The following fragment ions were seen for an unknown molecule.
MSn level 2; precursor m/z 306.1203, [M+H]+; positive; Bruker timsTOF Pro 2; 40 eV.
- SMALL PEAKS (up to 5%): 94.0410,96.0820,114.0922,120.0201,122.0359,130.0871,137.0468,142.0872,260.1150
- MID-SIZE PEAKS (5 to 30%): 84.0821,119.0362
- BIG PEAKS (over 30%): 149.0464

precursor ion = C13H16N5O4+
formula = C13H15N5O4
smiles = CC1CCC(C(=O)O)N1C(=O)Cn1[nH]cc2c(=O)ncnc1-2
